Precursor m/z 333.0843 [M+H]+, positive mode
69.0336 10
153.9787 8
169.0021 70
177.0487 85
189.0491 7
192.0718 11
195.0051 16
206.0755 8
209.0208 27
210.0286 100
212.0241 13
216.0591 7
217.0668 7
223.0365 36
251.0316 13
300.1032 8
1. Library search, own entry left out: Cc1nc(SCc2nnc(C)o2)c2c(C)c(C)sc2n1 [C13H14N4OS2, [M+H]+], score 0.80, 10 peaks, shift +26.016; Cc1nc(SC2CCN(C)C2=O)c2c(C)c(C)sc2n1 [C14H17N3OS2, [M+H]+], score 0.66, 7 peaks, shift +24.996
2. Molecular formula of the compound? C15H16N4OS2
3. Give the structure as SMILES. Cc1nc(SCc2nnc(C3CC3)o2)c2c(C)c(C)sc2n1
4. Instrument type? Bruker timsTOF Pro 2
5. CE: 40 eV
6. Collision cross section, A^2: 177.5
